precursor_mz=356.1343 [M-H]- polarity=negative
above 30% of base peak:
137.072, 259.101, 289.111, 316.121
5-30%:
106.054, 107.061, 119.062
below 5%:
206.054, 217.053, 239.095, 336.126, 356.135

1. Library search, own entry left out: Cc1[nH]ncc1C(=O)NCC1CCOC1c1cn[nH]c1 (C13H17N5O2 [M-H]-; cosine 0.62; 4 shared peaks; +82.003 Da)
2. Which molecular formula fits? C15H18F3N5O2
3. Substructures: amide; pyrazole; trifluoromethyl
4. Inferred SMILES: Cc1nn(CC(F)(F)F)cc1C(=O)NCC1CCOC1c1cn[nH]c1
5. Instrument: Bruker timsTOF Pro 2
6. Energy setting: 20/40/60 eV combined
7. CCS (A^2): 177.6
